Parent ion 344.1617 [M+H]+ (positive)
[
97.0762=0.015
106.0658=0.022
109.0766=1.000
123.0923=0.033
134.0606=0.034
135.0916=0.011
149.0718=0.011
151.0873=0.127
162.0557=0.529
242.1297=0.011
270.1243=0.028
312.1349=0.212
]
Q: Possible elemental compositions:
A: C18H21N3O4 (+3.5 ppm), C10H25N5O6S (+5.4 ppm), C13H27F2N3OS2 (-5.6 ppm); 50 CHNOPSFCl formulas within 10 ppm
Q: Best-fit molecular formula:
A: C18H21N3O4
Q: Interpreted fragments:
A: 312.1349 C17H18N3O3+; 162.0557 C9H8NO2+; 109.0766 C6H9N2+
Q: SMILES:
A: COC(=O)c1cccc2c1OCCN2C(=O)CCc1cnn(C)c1C
Q: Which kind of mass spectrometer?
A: Bruker timsTOF Pro 2
Q: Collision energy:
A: 40 eV
Q: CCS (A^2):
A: 168.9
